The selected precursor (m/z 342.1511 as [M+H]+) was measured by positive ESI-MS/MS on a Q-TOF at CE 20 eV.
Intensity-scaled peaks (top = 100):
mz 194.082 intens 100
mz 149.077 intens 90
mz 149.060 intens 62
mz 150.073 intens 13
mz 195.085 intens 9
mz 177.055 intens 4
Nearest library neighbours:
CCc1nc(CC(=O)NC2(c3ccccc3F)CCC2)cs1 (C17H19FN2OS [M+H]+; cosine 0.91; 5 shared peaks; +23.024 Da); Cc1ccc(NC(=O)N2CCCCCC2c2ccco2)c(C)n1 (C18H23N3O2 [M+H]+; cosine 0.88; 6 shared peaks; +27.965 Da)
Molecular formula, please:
C20H20FNO3
Looking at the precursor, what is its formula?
C20H21FNO3+
Which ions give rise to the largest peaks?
194.082 C10H12NO3+; 177.055 C10H9O3+; 150.073 C9H9FN+; 149.077 C10H10F+; 149.060 C9H9O2+
Annotated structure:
O=C(Cc1ccc2c(c1)OCCO2)NC1CCCc2cc(F)ccc21
